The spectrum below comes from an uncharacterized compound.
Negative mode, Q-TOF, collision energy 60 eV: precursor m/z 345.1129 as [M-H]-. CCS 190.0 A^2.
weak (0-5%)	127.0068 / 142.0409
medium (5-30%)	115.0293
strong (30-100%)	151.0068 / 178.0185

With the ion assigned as [M-H]-, the free molecule has mass 345.1129 + 1.0073 = 346.1202.
88 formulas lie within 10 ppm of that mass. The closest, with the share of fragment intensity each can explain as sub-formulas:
C12H16F2N6O4 +0.2 ppm, 100%
C10H19ClN10S -0.5 ppm, 100%
C14H22N2O6S +0.9 ppm, 100%
C17H19ClN4O2 +1.5 ppm, 100%
Fragment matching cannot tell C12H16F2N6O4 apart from C17H19ClN4O2; the correct formula is C17H19ClN4O2 (+1.5 ppm, RDBE 10).
Assign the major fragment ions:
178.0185 C8H5ClN3-, loss of C9H13NO2
142.0409 C8H4N3-, loss of C9H14ClNO2
Bond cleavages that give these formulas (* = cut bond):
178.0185 *Nc1ccc2cc(Cl)cnc2n1
142.0409 *Nc1ccc2cc(*)cnc2n1
Spectrum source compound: CC(NC(=O)C1CCCC1)C(=O)Nc1ccc2cc(Cl)cnc2n1, C17H19ClN4O2.
Stereo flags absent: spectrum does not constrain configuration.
